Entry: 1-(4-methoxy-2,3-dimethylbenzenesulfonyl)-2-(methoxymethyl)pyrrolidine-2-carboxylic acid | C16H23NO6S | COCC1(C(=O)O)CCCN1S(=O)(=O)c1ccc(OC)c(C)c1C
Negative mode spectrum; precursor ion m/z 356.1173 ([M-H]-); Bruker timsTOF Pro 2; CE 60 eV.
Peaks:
63.9627; 0.396 <O2S->
119.0502; 0.317 <C8H7O->
120.0583; 1.000 <C8H8O->
133.0665; 0.079 <C9H9O->
135.0817; 0.294 <C9H11O->
136.0525; 0.301
149.0605; 0.136
154.0096; 0.021 <C7H6O2S->
166.0086; 0.150 <C8H6O2S->
184.0180; 0.026
184.0212; 0.020
199.0437; 0.099 <C9H11O3S->
212.0386; 0.027 <C9H10NO3S->
CCS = 178.3
